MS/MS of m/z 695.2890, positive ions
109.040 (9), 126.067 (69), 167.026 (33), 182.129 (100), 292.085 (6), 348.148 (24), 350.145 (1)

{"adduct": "[2M+H]+", "formula": "C18H22ClN3O2", "fragments": "348.148 C18H23ClN3O2+, 182.129 C9H16N3O+, 167.026 C9H8ClO+, 126.067 C5H8N3O+, 109.040 C5H5N2O+", "rdbe": "9", "groups": "amide; benzene ring; pyrazole; aryl chloride", "smiles": "Cc1cc(C(=O)NC2CCOc3c(Cl)cccc32)nn1C(C)(C)C", "instrument": "Bruker timsTOF Pro 2", "collision_energy": "40 eV", "ccs": "266.7"}
